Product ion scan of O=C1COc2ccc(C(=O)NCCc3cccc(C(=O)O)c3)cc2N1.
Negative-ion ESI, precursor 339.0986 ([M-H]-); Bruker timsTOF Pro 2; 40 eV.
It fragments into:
267.114,100(C16H15N2O2-)  163.051,54(C8H7N2O2-)  120.046,39(C7H6NO-)  175.051,21(C9H7N2O2-)  265.098,20(C16H13N2O2-)  148.040,19(C8H6NO2-)  161.040,16  295.107,15(C17H15N2O3-)  118.030,15(C7H4NO-)  203.046,14(C10H7N2O3-)  160.040,12(C9H6NO2-)  173.036,10(C9H5N2O2-)  147.033,7(C8H5NO2-)  119.038,4(C7H5NO-)  252.103,4(C16H14NO2-)  191.046,4(C9H7N2O3-)
Ion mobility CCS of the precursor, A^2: 178.7
